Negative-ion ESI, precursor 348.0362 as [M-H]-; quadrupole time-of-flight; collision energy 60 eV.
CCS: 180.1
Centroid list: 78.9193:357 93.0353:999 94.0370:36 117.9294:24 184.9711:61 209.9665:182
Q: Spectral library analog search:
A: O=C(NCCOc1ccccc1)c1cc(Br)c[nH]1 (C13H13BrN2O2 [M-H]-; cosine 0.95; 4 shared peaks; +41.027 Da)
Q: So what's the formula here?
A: C15H16BrN3O2
Q: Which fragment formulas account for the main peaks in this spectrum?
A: 209.9665 C7H5BrN3-; 184.9711 C6H6BrN2-; 93.0353 C6H5O-; 78.9193 Br-
Q: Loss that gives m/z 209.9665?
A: C8H10O2
Q: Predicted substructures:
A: amide; benzene ring; pyrazole; aryl bromide
Q: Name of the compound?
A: 4-bromo-3-cyclopropyl-N-(2-phenoxyethyl)-1H-pyrazole-5-carboxamide
Q: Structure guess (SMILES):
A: O=C(NCCOc1ccccc1)c1[nH]nc(C2CC2)c1Br
